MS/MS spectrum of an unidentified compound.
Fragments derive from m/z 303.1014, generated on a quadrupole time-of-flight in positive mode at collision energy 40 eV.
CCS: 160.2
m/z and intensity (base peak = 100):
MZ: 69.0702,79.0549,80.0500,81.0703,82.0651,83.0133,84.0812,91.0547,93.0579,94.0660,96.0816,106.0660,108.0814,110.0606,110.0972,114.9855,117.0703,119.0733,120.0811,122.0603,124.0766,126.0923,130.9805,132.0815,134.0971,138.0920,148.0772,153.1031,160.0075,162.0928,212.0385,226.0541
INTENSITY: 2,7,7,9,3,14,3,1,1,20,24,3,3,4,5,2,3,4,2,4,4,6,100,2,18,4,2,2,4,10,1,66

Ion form [M+H]+; neutral M computed as 303.1014 - 1.0073 = 302.0941.
58 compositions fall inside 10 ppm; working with C12H18N2O5S (+1.6 ppm; RDBE 5).
Sub-formulas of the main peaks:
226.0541 C10H12NO3S+, loss of C2H7NO2
130.9805 C4H3O3S+, loss of C8H16N2O2
96.0816 C6H10N+, loss of C6H9NO5S
94.0660 C6H8N+, loss of C6H11NO5S
83.0133 C4H3O2+, loss of C8H16N2O3S
Our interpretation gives 2-[1-(furan-2-sulfonyl)-3-hydroxypiperidin-3-yl]-N-methylacetamide (C12H18N2O5S): CNC(=O)CC1(O)CCCN(S(=O)(=O)c2ccco2)C1
